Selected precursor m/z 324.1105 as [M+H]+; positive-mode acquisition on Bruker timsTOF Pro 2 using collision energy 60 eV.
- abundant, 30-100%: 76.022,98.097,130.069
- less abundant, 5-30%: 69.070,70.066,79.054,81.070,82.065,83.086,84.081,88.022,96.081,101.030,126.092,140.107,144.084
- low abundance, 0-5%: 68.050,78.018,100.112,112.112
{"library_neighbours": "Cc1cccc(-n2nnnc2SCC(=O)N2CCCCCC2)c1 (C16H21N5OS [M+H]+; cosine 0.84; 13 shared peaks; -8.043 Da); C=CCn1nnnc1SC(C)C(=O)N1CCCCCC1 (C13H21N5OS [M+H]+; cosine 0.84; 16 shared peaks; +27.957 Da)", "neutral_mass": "323.1028", "candidate_formulas": "C11H16F3N5OS (+1.4 ppm), C13H22FNO3S2 (+2.2 ppm), C12H18FNO8 (+4.9 ppm); 55 CHNOPSFCl formulas within 10 ppm", "formula": "C11H16F3N5OS", "diagnostic_ions": "84.081 = tetrahydropyridinium (piperidine type)", "smiles": "CC1CCCN(C(=O)CSc2nnnn2CC(F)(F)F)C1", "name": "1-(3-methylpiperidin-1-yl)-2-{[1-(2,2,2-trifluoroethyl)-1H-1,2,3,4-tetrazol-5-yl]sulfanyl}ethan-1-one"}
